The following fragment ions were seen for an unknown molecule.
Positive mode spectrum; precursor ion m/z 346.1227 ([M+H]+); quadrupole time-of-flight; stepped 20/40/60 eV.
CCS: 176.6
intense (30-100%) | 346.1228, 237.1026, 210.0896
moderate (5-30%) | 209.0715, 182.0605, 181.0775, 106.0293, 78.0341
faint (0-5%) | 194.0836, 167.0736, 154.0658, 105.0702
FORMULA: C17H19N3O3S
SMILES: CN(C)S(=O)(=O)c1ccc2c(c1)N(C(=O)c1cccnc1)CCC2
